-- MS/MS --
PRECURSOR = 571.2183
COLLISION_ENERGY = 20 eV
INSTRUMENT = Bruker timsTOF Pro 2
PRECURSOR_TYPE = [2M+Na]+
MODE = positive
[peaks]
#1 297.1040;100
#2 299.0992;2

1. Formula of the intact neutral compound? C15H18N2OS
2. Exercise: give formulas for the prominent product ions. 297.1040 C15H18N2NaOS+
